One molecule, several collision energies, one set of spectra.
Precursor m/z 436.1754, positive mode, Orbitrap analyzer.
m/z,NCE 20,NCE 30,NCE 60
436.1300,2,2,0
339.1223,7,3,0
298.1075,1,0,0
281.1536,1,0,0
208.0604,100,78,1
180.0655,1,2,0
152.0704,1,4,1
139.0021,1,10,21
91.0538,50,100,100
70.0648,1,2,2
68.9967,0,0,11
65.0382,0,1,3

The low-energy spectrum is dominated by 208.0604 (C10H10NO4+), the high-energy spectrum by 91.0538 (C7H7+).
Adduct: [M+H]+
Main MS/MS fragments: 208.0604 C10H10NO4+; 139.0021 C6H3O4+; 91.0538 C7H7+
Deduce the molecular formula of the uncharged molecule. C25H25NO6
Enter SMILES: O(Cc1ccccc1)c1coc(C(=O)N2CCCC2c2ccc(OC)cc2OC)cc1=O
